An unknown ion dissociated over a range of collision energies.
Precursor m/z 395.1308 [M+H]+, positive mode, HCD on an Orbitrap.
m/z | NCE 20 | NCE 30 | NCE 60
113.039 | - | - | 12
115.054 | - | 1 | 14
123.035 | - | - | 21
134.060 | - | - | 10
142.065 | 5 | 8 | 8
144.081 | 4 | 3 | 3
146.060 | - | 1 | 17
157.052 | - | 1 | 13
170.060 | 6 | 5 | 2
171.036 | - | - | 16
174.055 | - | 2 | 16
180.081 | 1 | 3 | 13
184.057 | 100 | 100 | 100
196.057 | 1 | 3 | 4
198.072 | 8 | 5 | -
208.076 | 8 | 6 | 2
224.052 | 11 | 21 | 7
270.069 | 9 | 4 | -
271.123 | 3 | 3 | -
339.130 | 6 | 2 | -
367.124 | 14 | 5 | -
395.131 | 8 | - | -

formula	C21H16F2N4O2
smiles	Cc1c(C(=O)Nc2cccc3ccccc23)nnn1-c1ccc(OC(F)F)cc1
